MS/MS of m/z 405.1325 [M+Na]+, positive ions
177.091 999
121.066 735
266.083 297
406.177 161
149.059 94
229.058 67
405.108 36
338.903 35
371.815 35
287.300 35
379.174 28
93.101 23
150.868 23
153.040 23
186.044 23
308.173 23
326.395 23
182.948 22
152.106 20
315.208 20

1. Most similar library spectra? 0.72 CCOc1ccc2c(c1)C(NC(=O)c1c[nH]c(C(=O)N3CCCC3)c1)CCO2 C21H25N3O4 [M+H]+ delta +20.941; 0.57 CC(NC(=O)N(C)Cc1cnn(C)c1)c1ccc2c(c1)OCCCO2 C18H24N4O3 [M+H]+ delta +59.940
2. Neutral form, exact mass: 382.1441
3. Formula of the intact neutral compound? C20H19FN4O3
4. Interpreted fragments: 177.091 C11H13O2+, 149.059 C9H9O2+
5. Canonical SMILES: CCOc1ccc2c(c1)C(NC(=O)c1cn(-c3ccc(F)cc3)nn1)CCO2
6. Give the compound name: N-(6-ethoxy-3,4-dihydro-2H-1-benzopyran-4-yl)-1-(4-fluorophenyl)-1H-1,2,3-triazole-4-carboxamide
7. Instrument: Bruker timsTOF Pro 2
8. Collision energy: 40 eV
9. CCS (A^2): 209.6
